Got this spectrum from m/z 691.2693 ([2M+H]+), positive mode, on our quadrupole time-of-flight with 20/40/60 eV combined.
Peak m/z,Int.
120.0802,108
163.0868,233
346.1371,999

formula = C15H18F3N3O3
smiles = C1(C(=O)O)CN(C(=O)NCc2cnc(C)cc2C)CC1C(F)(F)F
